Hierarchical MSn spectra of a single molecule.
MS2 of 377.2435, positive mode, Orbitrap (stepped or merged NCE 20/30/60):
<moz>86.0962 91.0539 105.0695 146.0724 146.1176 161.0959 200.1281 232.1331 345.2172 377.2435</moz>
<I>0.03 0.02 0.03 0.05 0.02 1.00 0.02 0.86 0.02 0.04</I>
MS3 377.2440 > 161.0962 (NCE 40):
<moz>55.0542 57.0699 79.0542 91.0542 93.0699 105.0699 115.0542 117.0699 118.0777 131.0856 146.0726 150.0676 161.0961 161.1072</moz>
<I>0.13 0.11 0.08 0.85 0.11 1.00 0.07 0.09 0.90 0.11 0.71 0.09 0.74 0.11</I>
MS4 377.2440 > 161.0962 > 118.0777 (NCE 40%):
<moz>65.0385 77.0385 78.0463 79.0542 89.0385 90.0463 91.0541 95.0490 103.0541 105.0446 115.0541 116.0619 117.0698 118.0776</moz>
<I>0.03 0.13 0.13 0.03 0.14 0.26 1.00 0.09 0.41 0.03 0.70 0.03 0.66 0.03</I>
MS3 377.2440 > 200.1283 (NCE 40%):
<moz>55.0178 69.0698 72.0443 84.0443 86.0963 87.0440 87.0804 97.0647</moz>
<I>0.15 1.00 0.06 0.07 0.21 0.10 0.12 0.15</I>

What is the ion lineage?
C21H33N2O4+ -(C10H20N2O3)-> C11H13O+ -(C2H3O)-> C9H10+
C21H33N2O4+ -(C11H15NO)-> C10H18NO3+
adduct: [M+H]+
formula: C21H32N2O4
smiles: COC(=O)C(CC(C)C)NC(=O)CCNC(=O)c1ccc(C(C)(C)C)cc1
